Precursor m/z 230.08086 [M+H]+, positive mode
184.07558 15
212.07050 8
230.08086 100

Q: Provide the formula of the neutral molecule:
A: C13H11NO3
Q: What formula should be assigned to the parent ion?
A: C13H12NO3+
Q: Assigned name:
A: 5-CYCLOPROPYL-2-PHENYL-1,3-OXAZOLE-4-CARBOXYLIC ACID
Q: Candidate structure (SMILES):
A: O=C(O)c1nc(-c2ccccc2)oc1C1CC1
Q: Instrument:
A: Orbitrap ID-X
Q: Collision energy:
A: NCE 15
